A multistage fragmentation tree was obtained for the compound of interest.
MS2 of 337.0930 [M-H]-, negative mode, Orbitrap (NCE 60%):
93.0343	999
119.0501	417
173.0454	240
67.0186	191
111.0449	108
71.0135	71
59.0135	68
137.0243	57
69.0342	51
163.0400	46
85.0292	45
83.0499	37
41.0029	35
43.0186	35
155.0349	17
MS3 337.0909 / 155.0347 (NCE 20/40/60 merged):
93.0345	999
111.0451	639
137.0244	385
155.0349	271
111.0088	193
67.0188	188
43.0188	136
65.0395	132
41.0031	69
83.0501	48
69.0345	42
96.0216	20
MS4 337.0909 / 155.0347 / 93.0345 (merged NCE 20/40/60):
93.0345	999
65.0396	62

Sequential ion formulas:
C16H17O8-, minus C9H10O4 gives C7H7O4-, minus CH2O3 gives C6H5O-
1. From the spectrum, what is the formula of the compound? C16H18O8
2. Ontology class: Organooxygen compounds / Alcohols and polyols
3. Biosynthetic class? Shikimates and Phenylpropanoids > Phenylpropanoids (C6-C3) > Cinnamic acids and derivatives
4. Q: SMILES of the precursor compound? O=C(C=Cc1ccc(O)cc1)OC1C(O)CC(O)(C(=O)O)CC1O
5. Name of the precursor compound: 4-p-Coumaroylquinic acid
6. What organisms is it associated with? Malus pumila, Malus domestica, Vaccinium corymbosum
